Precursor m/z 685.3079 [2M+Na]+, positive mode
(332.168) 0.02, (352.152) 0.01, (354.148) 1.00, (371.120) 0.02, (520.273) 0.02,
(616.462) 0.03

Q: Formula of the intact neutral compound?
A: C19H22FNO3
Q: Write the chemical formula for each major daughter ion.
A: 354.148 C19H22FNNaO3+
Q: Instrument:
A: Bruker timsTOF Pro 2
Q: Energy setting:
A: 20 eV
Q: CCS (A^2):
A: 247.3
